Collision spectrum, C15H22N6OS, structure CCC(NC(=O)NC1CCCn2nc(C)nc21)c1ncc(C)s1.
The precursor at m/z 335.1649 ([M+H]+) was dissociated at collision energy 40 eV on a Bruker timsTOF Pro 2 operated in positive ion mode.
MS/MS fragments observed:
strong (>30%): 136.087 [C7H10N3+] 140.053 [C7H10NS+]
medium (5-30%): 179.093 [C8H11N4O+]
weak (<5%): 68.049 [C4H6N+] 73.011 112.022 [C5H6NS+] 153.113 [C7H13N4+]
